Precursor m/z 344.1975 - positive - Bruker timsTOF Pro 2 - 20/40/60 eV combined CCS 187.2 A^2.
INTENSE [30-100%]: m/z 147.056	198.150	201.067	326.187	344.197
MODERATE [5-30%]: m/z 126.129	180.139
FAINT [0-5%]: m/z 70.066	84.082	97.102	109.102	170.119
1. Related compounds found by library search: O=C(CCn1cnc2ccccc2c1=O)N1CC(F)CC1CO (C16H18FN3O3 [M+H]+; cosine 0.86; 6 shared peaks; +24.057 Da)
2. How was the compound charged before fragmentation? [M+H]+
3. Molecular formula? C19H25N3O3
4. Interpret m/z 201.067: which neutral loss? C8H17NO
5. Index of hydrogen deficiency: 9
6. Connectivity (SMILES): CC(C)C1(O)CCN(C(=O)CCn2cnc3ccccc3c2=O)CC1
